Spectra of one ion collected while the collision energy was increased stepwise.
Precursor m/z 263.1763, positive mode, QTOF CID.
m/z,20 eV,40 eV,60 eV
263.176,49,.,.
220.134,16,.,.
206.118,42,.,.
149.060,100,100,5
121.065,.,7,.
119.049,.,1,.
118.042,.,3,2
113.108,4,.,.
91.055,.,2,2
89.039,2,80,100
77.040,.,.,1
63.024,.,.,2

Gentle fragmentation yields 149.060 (C9H9O2+) as the main ion, while stronger fragmentation makes 89.039 (C7H5+) the main ion.
{"adduct": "[M+H]+", "fragments": "220.134 C13H18NO2+, 206.118 C12H16NO2+, 149.060 C9H9O2+, 89.039 C7H5+", "formula": "C15H22N2O2", "name": "1-[4-(methoxymethyl)benzoyl]-4-methyl-1,4-diazepane", "smiles": "COCc1ccc(C(=O)N2CCCN(C)CC2)cc1"}
